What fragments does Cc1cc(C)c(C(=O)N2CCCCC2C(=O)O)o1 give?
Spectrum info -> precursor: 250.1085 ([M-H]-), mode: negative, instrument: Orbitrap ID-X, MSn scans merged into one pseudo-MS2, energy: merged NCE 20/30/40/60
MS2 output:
81.0343 66 C5H5O-
95.0498 35 C6H7O-
107.0501 23 C7H7O-
108.0453 74 C6H6NO-
110.0608 236 C6H8NO-
124.0765 84 C7H10NO-
148.0765 63 C9H10NO-
160.0764 43 C10H10NO-
164.1076 302 C10H14NO-
188.1075 110 C12H14NO-
206.1179 211 C12H16NO2-
250.1076 999 C13H16NO4-
